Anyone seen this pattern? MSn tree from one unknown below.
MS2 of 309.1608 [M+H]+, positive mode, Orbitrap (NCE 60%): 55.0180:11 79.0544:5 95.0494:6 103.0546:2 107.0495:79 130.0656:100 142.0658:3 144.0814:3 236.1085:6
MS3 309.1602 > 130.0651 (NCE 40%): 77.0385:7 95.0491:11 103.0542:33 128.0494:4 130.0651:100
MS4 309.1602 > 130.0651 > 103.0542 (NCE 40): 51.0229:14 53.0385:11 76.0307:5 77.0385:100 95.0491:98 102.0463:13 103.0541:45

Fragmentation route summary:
C19H21N2O2+ -(C10H13NO2)-> C9H8N+ -(CHN)-> C8H7+
MolecularFormula: C19H20N2O2
Structure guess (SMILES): CN(Cc1cccc(O)c1)C(=O)CCc1c[nH]c2ccccc12
